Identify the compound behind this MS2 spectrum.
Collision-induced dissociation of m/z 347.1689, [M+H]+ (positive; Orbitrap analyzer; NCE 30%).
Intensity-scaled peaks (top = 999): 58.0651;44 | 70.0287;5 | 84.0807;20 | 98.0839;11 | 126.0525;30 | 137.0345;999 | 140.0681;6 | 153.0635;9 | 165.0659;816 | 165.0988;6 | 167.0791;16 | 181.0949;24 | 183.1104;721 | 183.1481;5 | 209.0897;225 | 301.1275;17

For [M+H]+ the neutral molecule weighs 347.1689 - 1.0073 = 346.1616.
30 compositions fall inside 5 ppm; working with C15H21F3N4O2 (-0.1 ppm; RDBE 6).
Taking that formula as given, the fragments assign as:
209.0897 C8H12F3N2O+, loss of C7H10N2O
183.1104 C7H14F3N2+, loss of C8H8N2O2
165.0659 C8H9N2O2+, loss of C7H13F3N2
137.0345 C6H5N2O2+, loss of C9H17F3N2
58.0651 C3H8N+, loss of C12H14F3N3O2
Which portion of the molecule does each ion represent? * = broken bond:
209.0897 *C(=O)N1CCN(CC(F)(F)F)C(C)C1
183.1104 *N1CCN(CC(F)(F)F)C(C)C1
165.0659 *C(=O)Nc1cccnc1OCC
137.0345 *Oc1ncccc1NC(*)=O
Everything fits CCOc1ncccc1NC(=O)N1CCN(CC(F)(F)F)C(C)C1, a C15H21F3N4O2 molecule.
